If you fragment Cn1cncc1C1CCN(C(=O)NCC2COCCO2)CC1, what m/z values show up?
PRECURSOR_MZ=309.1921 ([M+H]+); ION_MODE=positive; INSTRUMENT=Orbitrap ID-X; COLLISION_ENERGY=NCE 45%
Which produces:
[83.0600   6%; 84.0805   9%; 95.0601   15%; 108.0805   9%; 109.0757   4%; 121.0757   8%; 123.0914   3%; 127.0498   10%; 135.0914   4%; 136.0992   3%; 147.0913   4%; 149.1071   29%; 164.0816   100%; 164.1175   7%; 166.1336   64%; 192.1130   60%]
